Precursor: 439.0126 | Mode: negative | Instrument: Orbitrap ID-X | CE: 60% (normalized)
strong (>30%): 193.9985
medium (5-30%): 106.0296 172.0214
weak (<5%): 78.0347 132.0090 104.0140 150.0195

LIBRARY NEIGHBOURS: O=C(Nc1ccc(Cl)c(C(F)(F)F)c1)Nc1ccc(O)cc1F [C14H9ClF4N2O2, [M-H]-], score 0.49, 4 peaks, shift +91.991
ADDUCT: [M+HCOO]-
FORMULA: C15H8ClF5N2O3
FRAGMENTS: 193.9985 C7H4ClF3N-; 172.0214 C7H4F2NO2-; 106.0296 C6H4NO-; 78.0347 C5H4N-
SMILES: O=C(Nc1ccc2c(c1)OC(F)(F)O2)Nc1ccc(Cl)c(C(F)(F)F)c1
